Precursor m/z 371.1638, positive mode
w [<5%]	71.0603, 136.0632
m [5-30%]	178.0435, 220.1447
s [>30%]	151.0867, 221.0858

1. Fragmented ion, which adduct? [M+H]+
2. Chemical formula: C18H22N6OS
3. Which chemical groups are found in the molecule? amide; piperazine; thiophene; pyrazole; pyrimidine
4. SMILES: CC(C)(C)c1[nH]ncc1C(=O)N1CCN(c2ncnc3sccc23)CC1
5. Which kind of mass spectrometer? Orbitrap ID-X
6. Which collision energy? NCE 45
